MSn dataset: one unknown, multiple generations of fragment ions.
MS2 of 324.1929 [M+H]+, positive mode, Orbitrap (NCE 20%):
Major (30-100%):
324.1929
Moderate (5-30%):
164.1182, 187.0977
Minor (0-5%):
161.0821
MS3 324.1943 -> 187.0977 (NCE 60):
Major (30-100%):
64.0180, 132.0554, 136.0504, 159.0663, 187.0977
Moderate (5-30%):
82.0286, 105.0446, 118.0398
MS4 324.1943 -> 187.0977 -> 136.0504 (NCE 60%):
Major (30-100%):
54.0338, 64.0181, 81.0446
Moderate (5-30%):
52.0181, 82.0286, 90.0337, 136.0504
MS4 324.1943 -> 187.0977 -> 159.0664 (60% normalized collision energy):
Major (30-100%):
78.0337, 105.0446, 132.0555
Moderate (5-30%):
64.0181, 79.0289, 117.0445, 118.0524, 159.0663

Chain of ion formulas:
C17H22N7+ -(C7H11N3)-> C10H11N4+ -(C2H4)-> C8H7N4+
Which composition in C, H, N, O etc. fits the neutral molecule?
C17H21N7
Structure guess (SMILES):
CCc1c(C)ncnc1N1CCN(c2nccn3nccc23)CC1
